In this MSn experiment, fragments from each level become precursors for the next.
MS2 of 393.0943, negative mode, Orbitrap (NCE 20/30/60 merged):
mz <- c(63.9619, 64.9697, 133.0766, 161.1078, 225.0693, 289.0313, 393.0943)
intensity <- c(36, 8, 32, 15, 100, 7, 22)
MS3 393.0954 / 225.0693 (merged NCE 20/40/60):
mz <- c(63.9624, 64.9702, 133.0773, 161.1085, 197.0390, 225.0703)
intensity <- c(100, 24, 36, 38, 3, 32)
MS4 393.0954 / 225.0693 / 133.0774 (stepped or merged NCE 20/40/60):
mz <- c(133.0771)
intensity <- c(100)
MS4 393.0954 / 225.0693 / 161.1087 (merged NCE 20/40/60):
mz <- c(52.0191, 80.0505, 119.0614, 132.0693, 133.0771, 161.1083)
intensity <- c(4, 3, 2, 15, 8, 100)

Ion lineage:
C18H21N2O4S2-, minus C8H8O2S gives C10H13N2O2S-, minus C2H4O2S gives C8H9N2-
C18H21N2O4S2-, minus C8H8O2S gives C10H13N2O2S-, minus O2S gives C10H13N2-
Adduct	[M-H]-
Formula	C18H22N2O4S2
Smiles	N(c1cc(N2CCCS2(=O)=O)ccc1C)S(=O)(=O)CCc1ccccc1
